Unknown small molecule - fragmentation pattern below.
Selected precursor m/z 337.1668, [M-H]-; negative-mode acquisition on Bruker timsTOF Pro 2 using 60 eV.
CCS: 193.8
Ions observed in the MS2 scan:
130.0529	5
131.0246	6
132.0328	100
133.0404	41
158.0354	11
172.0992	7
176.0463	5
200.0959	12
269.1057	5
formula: C19H22N4O2
groups: amide; benzene ring; imidazole
smiles: Cn1cccc1CNC(=O)c1ccc2c(c1)[nH]c(=O)n2C1CCCC1
